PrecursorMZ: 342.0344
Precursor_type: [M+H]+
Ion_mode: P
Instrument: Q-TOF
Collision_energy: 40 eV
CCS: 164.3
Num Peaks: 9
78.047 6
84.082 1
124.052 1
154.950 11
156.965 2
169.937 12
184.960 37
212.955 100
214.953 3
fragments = 212.955 C8H6BrO2+, 184.960 C7H6BrO+, 169.937 C6H3BrO+, 154.950 C6H4Br+, 78.047 C6H6+
formula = C14H16BrNO4
smiles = COc1ccc(Br)c(C(=O)NC2(C(=O)O)CCCC2)c1
